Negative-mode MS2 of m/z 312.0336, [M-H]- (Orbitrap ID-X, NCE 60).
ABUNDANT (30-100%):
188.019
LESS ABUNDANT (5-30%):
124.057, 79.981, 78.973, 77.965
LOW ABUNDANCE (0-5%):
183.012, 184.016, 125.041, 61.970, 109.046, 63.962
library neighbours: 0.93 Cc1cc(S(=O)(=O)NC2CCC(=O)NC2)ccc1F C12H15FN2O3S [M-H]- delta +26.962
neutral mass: 313.0420
candidate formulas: C14H5F2N5O2 (-0.8 ppm), C13H12FNO5S (-3.7 ppm), C17H7N5S (-4.3 ppm), C9H14ClFN3O4P (+4.6 ppm); 38 CHNOPSFCl formulas within 5 ppm
formula: C13H12FNO5S
fragments: 188.019 C7H7FNO2S-; 79.981 H2NO2S-; 78.973 HNO2S-; 77.965 NO2S-
rdbe: 8
smiles: Cc1cc(F)ccc1S(=O)(=O)NCc1ccc(C(=O)O)o1
